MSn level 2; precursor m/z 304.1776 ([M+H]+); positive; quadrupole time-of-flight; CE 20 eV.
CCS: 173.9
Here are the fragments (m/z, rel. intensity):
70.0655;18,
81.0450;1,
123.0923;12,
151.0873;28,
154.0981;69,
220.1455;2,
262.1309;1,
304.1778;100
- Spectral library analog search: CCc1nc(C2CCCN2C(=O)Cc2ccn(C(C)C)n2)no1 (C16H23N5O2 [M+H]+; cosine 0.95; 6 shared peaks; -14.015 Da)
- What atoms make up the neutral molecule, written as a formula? C15H21N5O2
- Which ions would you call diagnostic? 70.0655 = pyrrolinium (proline/pyrrolidine immonium)
- What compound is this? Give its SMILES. Cc1nc(C2CCCN2C(=O)Cc2ccn(C(C)C)n2)no1
- Compound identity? 1-[2-(5-methyl-1,2,4-oxadiazol-3-yl)pyrrolidin-1-yl]-2-[1-(propan-2-yl)-1H-pyrazol-3-yl]ethan-1-one
